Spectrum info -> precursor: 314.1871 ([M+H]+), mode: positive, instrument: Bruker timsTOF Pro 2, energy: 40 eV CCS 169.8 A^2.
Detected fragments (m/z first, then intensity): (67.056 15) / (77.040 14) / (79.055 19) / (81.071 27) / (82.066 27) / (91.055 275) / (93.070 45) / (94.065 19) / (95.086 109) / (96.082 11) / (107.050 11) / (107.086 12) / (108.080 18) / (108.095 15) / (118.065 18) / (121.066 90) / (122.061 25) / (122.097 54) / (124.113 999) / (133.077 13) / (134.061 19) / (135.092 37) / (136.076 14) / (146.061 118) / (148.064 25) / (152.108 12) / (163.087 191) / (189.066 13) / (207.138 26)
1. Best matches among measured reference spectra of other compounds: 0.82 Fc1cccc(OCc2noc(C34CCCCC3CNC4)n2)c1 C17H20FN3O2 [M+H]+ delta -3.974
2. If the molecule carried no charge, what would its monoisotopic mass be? 313.1790
3. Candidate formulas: C13H26F3N3S (-0.4 ppm), C18H23N3O2 (+2.5 ppm), C13H24ClN7 (+5.3 ppm); 25 CHNOPSFCl formulas within 10 ppm
4. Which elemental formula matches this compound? C18H23N3O2
5. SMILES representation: Cc1ccccc1OCc1noc(C23CCCCC2NCC3)n1
